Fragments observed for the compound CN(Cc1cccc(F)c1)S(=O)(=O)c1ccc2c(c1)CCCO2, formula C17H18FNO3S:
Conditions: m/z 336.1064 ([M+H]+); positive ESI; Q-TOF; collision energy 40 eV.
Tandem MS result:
79.0542 2
83.0292 5
105.0701 12
109.0451 100
133.0653 22
149.0603 7
197.0277 3
241.1036 4
242.1103 6
CCS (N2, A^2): 174.2
